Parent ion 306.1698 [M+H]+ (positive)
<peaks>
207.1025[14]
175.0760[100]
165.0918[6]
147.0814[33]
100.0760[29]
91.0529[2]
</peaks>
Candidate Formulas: C17H23NO4 (-0.6 ppm), C12H24ClN5O2 (+2.2 ppm), C11H24N5O3P (+2.8 ppm), C10H20F5N5 (-4.5 ppm); 18 CHNOPSFCl formulas within 10 ppm
Formula: C17H23NO4
Fragments: 207.1025 C12H15O3+; 175.0760 C11H11O2+; 165.0918 C10H13O2+; 147.0814 C10H11O+; 100.0760 C5H10NO+
Smiles: COC(=O)CC(C)(NC(=O)C1CC1C)c1cccc(OC)c1
Name: methyl 3-(3-methoxyphenyl)-3-[(2-methylcyclopropyl)formamido]butanoate
Instrument: Bruker timsTOF Pro 2
Collision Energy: 20 eV
Ccs: 171.0
